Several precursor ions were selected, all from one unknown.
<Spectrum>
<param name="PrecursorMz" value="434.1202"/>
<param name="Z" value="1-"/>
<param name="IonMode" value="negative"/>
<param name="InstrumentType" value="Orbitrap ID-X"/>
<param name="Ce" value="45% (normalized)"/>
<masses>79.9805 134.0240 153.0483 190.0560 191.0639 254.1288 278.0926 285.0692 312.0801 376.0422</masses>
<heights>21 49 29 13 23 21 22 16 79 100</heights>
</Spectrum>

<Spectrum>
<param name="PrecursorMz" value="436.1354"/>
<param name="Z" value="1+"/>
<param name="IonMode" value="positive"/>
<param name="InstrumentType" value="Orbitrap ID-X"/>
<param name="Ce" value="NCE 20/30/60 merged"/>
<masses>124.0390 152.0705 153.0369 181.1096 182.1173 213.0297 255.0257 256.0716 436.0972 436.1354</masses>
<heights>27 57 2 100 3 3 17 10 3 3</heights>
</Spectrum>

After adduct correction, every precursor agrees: 435.1275 from 434.1202 as [M-H]-, 435.1281 from 436.1354 as [M+H]+.
- Which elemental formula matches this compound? C20H25N3O4S2
- Which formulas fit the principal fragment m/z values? from the [M+H]+ precursor, 255.0257 C10H11N2O2S2+; 182.1173 C10H16NO2+; 181.1096 C10H15NO2+; 152.0705 C8H10NO2+
- Tentative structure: CCOc1ccc(OCC)c(NS(=O)(=O)c2c(C)sc(C)c2-c2cc(C)[nH]n2)c1
